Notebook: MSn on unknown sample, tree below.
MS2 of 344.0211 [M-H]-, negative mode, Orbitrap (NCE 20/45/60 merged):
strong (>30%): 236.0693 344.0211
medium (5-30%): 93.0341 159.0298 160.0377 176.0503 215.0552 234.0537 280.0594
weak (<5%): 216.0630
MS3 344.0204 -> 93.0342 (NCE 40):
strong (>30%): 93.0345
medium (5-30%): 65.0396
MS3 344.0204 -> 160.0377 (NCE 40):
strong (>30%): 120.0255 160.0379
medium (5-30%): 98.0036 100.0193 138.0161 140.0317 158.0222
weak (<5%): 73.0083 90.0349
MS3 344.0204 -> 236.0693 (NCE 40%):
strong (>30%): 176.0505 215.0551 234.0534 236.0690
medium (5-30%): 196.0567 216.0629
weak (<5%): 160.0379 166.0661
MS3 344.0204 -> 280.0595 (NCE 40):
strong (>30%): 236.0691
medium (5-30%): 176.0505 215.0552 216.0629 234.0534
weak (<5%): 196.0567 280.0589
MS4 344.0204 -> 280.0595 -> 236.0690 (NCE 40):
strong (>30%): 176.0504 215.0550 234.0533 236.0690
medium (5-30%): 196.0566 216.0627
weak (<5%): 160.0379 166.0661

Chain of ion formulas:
C14H9F3NO4S- -(C8H4F3NO3S)-> C6H5O-
C14H9F3NO4S- -(C7H4O4S)-> C7H5F3N-
1. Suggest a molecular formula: C14H10F3NO4S
2. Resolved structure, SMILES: O=C(O)c1ccc(S(=O)(=O)Nc2cccc(C(F)(F)F)c2)cc1
